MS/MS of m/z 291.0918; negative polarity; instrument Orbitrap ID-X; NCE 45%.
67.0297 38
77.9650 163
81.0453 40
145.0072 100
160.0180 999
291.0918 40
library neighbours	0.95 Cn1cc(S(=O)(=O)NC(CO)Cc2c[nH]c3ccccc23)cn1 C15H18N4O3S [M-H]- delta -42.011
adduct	[M-H]-
formula	C13H16N4O2S
rdbe	8
groups	primary amine, sulfonamide, benzene ring, imidazole
smiles	S(=O)(=O)(NC1Cc2ccccc2C1N)c1cn(C)cn1
